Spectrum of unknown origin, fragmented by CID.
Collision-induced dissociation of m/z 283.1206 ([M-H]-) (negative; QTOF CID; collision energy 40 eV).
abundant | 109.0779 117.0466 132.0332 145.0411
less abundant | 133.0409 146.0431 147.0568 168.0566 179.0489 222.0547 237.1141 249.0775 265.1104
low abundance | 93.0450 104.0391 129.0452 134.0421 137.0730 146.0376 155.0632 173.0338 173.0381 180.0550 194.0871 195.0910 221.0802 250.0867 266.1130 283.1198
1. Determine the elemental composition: C15H16N4O2
2. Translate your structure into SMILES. [nH]1nc(C(=O)N2CC(=O)Nc3ccccc32)cc1C(C)C
